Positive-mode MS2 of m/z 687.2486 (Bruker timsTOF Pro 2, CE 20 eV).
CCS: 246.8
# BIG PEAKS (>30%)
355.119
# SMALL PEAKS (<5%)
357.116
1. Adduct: [2M+Na]+
2. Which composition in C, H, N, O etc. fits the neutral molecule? C18H21ClN2O2
